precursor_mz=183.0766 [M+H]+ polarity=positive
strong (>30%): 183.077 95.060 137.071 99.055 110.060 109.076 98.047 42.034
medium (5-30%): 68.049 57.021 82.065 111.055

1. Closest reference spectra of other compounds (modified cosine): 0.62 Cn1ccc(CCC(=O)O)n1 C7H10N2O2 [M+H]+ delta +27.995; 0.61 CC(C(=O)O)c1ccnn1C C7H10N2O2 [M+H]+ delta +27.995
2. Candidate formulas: C8H10N2O3 (+1.0 ppm), C6H12F2N2S (+2.2 ppm)
3. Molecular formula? C8H10N2O3
4. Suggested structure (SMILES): Cn1cc(OC2(C(=O)O)CC2)cn1
5. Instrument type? Orbitrap ID-X
6. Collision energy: 30% (normalized)
